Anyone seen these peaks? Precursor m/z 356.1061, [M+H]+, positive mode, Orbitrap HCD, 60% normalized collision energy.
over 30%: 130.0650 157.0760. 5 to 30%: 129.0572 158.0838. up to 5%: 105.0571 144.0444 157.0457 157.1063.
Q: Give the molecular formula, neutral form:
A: C18H17N3O3S
Q: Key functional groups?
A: amide, aniline nitrogen, sulfonamide, benzene ring, pyridine
Q: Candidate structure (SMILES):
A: CNC(=O)c1ccc(S(=O)(=O)N(C)c2cccc3cccnc23)cc1
